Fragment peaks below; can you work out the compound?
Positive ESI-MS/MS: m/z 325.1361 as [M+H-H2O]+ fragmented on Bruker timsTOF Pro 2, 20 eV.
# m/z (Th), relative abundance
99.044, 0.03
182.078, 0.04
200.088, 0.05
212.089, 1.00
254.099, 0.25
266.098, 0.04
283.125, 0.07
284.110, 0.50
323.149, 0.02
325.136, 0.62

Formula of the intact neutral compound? C19H19FN2O3
Which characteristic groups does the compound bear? lactam, secondary amine, benzene ring, aryl fluoride
Molecule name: 6-{[(8-fluoro-2,3,4,5-tetrahydro-1-benzoxepin-5-yl)amino]methyl}-3,4-dihydro-2H-1,4-benzoxazin-3-one
Output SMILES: c1cc2c(cc1F)OCCCC2NCc1ccc2c(c1)NC(=O)CO2
